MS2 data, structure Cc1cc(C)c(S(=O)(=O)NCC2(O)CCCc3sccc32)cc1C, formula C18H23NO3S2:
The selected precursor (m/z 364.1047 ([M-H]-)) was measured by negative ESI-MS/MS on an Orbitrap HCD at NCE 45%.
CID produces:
Peak,mass,Height [%],label
1,198.058,100,C9H12NO2S-
2,183.047,56,C9H11O2S-
3,63.962,13,O2S-
4,119.086,7,C9H11-
5,151.021,3,C8H7OS-
6,64.970,2,HO2S-
7,134.096,2,
